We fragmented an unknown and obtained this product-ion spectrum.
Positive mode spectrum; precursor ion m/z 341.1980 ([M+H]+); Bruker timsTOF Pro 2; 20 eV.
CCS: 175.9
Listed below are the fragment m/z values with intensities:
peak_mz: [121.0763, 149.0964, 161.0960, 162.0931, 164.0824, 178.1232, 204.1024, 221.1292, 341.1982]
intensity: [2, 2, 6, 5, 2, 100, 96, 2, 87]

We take [M+H]+, so the intact neutral weighs 341.1980 - 1.0073 = 340.1907 Da.
Of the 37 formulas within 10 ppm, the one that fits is C19H24N4O2 (+2.3 ppm, RDBE 10).
Reading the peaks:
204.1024 C12H14NO2+, loss of C7H11N3
178.1232 C11H16NO+, loss of C8H9N3O
162.0931 C10H12NO+, loss of C9H13N3O
161.0960 C11H13O+, loss of C8H12N4O
Matched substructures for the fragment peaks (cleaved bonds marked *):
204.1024 *C(=O)N1CCc2cccc(OC)c2CC1
178.1232 *N1CCc2cccc(OC)c2CC1
162.0931 *Oc1cccc2c1CCN(*)CC2
161.0960 *CCc1cccc(OC)c1CC*
The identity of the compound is COc1cccc2c1CCN(C(=O)NC1CCc3[nH]ncc3C1)CC2, formula C19H24N4O2.
